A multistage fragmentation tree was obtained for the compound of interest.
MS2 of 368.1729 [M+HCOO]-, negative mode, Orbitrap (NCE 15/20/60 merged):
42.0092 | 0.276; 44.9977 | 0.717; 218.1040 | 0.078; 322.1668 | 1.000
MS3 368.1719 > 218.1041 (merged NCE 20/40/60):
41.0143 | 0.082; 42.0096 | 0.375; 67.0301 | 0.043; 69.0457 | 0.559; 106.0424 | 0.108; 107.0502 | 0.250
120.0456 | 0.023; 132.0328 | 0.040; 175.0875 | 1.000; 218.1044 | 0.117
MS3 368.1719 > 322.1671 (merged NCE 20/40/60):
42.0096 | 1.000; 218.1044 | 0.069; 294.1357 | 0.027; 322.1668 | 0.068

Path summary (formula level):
C19H22N5O3- -(C9H10O2)-> C10H12N5O-
C19H22N5O3- -(CH2O2)-> C18H20N5O-
{"formula": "C18H21N5O", "smiles": "CCn1nnnc1NCc1cccc(OCc2ccc(C)cc2)c1", "name": "N-(1-ethyl-1H-tetraazol-5-yl)-N-{3-[(4-methylbenzyl)oxy]benzyl}amine"}
